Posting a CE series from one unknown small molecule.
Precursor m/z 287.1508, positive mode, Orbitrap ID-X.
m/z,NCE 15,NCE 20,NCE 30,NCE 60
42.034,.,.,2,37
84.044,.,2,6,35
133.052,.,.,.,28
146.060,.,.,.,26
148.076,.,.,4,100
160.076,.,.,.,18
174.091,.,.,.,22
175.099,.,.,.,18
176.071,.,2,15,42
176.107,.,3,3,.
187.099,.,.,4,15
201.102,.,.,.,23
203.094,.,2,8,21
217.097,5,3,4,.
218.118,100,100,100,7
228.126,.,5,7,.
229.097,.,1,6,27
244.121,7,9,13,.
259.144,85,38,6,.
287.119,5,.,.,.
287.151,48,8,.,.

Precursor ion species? [M+H]+
Assign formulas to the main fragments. 187.099 C12H13NO+; 176.071 C10H10NO2+; 175.099 C11H13NO+; 174.091 C11H12NO+; 160.076 C10H10NO+; 148.076 C9H10NO+; 146.060 C9H8NO+; 133.052 C8H7NO+
Which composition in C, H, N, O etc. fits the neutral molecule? C15H18N4O2
Resolved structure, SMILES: COc1ccc2c(c1)CCCCN2C(=O)c1cn(C)nn1
